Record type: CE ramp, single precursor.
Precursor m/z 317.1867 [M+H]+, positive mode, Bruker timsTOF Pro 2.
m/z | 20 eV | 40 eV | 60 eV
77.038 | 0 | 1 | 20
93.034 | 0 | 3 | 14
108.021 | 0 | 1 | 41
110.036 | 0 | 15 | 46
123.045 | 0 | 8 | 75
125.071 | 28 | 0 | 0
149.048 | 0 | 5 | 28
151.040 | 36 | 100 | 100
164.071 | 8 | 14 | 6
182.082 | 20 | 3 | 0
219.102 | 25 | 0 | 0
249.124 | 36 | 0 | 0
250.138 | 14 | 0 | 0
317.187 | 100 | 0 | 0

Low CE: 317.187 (C18H25N2O3+) most intense. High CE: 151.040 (C8H7O3+) most intense.
Fragments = 249.124 C13H17N2O3+; 219.102 C13H15O3+; 182.082 C9H12NO3+; 164.071 C9H10NO2+; 151.040 C8H7O3+; 149.048 C8H7NO2+; 125.071 C6H9N2O+; 123.045 C7H7O2+
Formula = C18H24N2O3
Smiles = c1cc(OC2CCCC2)c(OC)cc1C(=O)N(C)C(C)CC#N
